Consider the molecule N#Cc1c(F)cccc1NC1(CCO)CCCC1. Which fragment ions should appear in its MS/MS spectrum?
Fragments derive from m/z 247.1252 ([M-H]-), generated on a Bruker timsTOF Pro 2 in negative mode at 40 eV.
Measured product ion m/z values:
# m/z (Th)	Height
88.019	7
115.030	14
135.035	100
174.075	3
201.083	3
CCS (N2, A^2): 155.9
